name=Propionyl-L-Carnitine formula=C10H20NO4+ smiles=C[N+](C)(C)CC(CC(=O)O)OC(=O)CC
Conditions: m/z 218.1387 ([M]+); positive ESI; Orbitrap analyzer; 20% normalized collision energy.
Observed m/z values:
Peak       mz         RA         label
1          60.081     15         C3H10N+
2          85.028     100        C4H5O2+
3          144.102    3          C7H14NO2+
4          159.065    22         C7H11O4+
5          218.139    44         C10H20NO4+
